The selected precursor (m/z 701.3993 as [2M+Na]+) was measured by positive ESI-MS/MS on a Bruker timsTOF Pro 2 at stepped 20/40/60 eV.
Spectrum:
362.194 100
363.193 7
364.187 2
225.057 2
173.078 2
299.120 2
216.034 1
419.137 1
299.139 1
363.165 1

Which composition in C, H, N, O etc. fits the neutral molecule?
C19H25N5O
Major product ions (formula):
362.194 C19H25N5NaO+
